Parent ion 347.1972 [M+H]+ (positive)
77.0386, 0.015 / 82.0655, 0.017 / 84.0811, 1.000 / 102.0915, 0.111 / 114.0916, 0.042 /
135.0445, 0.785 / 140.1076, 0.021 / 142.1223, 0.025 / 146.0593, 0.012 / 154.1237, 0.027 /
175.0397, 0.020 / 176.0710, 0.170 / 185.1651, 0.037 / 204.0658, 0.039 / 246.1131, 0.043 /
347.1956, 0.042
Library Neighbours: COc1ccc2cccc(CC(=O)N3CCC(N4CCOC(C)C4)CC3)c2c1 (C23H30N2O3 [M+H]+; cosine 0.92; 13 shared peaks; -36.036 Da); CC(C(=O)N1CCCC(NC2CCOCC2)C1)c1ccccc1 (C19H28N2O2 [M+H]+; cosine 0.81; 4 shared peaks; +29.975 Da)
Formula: C19H26N2O4
Fragments: 246.1131 C14H16NO3+; 204.0658 C11H10NO3+; 185.1651 C10H21N2O+; 176.0710 C10H10NO2+; 135.0445 C8H7O2+; 114.0916 C6H12NO+; 102.0915 C5H12NO+; 84.0811 C5H10N+
Diagnostic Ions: 135.0445 = methylenedioxybenzyl or methoxybenzoyl; 84.0811 = tetrahydropyridinium (piperidine type)
Smiles: CC1CN(C2CCN(C(=O)Cc3ccc4c(c3)OCO4)CC2)CCO1
Instrument: Bruker timsTOF Pro 2
Collision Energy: 40 eV
Ccs: 172.7
